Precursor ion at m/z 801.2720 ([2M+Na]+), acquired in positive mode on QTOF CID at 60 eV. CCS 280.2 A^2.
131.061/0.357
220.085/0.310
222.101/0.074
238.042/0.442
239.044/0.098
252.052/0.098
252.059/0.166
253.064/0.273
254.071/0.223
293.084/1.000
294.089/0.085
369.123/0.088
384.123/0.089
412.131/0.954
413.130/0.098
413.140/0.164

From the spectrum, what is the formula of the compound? C20H19N7S. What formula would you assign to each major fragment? 238.042 C11H9N3NaS+; 222.101 C12H13N3Na+; 220.085 C12H11N3Na+. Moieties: thioether; benzene ring. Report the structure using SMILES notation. c1cccc(C)c1-c1nnc(SCc2nnnn2-c2ccccc2)n1CC=C.
